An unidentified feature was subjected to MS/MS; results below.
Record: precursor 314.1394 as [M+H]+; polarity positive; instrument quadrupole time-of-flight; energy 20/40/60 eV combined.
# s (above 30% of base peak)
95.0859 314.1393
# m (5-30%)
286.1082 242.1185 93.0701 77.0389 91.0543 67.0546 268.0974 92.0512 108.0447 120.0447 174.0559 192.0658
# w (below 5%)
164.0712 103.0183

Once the [M+H]+ adduct is accounted for, M = 314.1394 - 1.0073 = 313.1321 Da.
Neutral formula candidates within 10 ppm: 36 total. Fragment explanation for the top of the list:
C11H19N7O2S +0.1 ppm, 92%
C18H19NO4 +2.3 ppm, 98%
C11H16FN7O3 +7.2 ppm, 89%
Fragment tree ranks C18H19NO4 first (+2.3 ppm, RDBE 10).
My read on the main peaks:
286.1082 C16H16NO4+, loss of ethylene (C2H4)
268.0974 C16H14NO3+, loss of ethanol (C2H6O)
242.1185 C15H16NO2+, loss of C3H4O2
95.0859 C7H11+, loss of C11H9NO4
93.0701 C7H9+, loss of C11H11NO4
92.0512 C6H6N+, loss of C12H14O4
91.0543 C7H7+, loss of C11H13NO4
77.0389 C6H5+, loss of C12H15NO4; phenyl
67.0546 C5H7+, loss of C13H13NO4
Fragment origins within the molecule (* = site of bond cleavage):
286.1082 *OC(=O)c1ccc(N2C(=O)C3CC=C(C)CC3C2=O)cc1
268.0974 *C(=O)c1ccc(N2C(=O)C3CC=C(C)CC3C2=O)cc1
242.1185 *c1ccc(N2C(=O)C3CC=C(C)CC3C2=O)cc1
95.0859 *C1CC=C(C)CC1*
Everything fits c1cc(C(=O)OCC)ccc1N1C(=O)C2CC=C(C)CC2C1=O, a C18H19NO4 molecule.
